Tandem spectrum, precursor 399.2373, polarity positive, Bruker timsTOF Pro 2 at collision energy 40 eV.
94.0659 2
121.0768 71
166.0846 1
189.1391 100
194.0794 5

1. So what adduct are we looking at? [M+H]+
2. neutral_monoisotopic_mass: 398.2293
3. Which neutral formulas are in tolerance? C20H29F3N4O (+1.7 ppm), C10H27F5N10O (+2.7 ppm), C19H40Cl2N2S (+2.8 ppm), C17H38N2O4S2 (+6.8 ppm); 59 CHNOPSFCl formulas within 10 ppm
4. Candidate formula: C20H29F3N4O
5. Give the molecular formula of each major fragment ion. 194.0794 C8H11F3NO+; 189.1391 C12H17N2+
6. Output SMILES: O=C(NC1CCCc2cn(C3CCCC3)nc21)C1CCN(CC(F)(F)F)CC1
